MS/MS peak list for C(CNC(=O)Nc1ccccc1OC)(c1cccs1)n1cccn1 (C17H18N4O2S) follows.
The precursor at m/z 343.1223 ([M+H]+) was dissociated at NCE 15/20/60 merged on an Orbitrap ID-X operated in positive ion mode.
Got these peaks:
**+++ [> 30 %]** 109.0520 [C6H7NO+] 124.0755 [C7H10NO+] 126.0371 [C6H8NS+] 275.0848 [C14H15N2O2S+]
**++ [5–30 %]** 69.0446 [C3H5N2+] 92.0492 [C6H6N+] 93.0570 [C6H7N+] 97.0104 [C5H5S+] 99.0260 [C5H7S+] 152.0164 [C7H6NOS+] 220.0539 [C10H10N3OS+]
**+ [≤ 5 %]** 65.0383 [C5H5+] 134.0058 [C7H4NS+] 343.1216 [C17H19N4O2S+]
